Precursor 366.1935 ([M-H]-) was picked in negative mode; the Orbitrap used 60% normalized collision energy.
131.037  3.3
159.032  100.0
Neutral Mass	367.2008
Formula	C20H25N5O2
Class	Quinolines and derivatives / Quinolones and derivatives
Smiles	O=c1ccc2cc(OCCCCc3nnnn3C3CCCCC3)ccc2[nH]1
Name	3,4-Dehydro Cilostazol
